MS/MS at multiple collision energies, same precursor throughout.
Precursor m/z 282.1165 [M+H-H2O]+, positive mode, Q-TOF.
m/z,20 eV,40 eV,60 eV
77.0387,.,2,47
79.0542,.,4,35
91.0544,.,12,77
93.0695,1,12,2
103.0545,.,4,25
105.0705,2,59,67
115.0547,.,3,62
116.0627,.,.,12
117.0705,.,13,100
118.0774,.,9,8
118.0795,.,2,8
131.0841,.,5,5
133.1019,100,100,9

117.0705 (C9H9+) becomes the base peak at high energy, while 133.1019 (C10H13+) holds that role at low energy.
Fragments: 133.1019 C10H13+, 117.0705 C9H9+, 116.0627 C9H8+, 115.0547 C9H7+, 77.0387 C6H5+
Formula: C14H21NO4S
Smiles: Cc1cc(C)c(C)c(S(=O)(=O)NCCCC(=O)O)c1C
Name: 4-(2,3,5,6-tetramethylbenzenesulfonamido)butanoic acid
